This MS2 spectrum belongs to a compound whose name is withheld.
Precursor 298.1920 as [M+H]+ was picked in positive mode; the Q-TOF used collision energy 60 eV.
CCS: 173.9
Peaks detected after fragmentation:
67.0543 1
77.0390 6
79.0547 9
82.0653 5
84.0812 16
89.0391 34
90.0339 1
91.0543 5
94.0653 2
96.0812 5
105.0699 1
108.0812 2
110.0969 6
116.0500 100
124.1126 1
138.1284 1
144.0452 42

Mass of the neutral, [M+H]+ basis: 298.1920 - 1.0073 = 297.1847 Da
Exam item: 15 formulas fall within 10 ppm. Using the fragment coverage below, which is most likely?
C15H24FN3O2 -1.8 ppm, 40%
C18H23N3O +2.1 ppm, 99%
C16H28NO2P -3.5 ppm, 40%
C11H20FN9 +7.2 ppm, 82%
Checked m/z 144.0452 again - fits C9H6NO+ under C18H23N3O, nothing fits under C11H20FN9.
best_formula=C18H23N3O ppm_error=+2.1 rdbe=9
MS2 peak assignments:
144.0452 C9H6NO+, loss of C9H18N2
116.0500 C8H6N+, loss of C10H18N2O
110.0969 C7H12N+, loss of C11H12N2O
89.0391 C7H5+, loss of C11H19N3O
84.0812 C5H10N+, loss of C13H14N2O
79.0547 C6H7+, loss of C12H17N3O
77.0390 C6H5+, loss of C12H19N3O; phenyl
So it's C1CCN(C(=O)c2cccc(CC#N)c2)C1C1CCCN1C, which fits C18H23N3O.
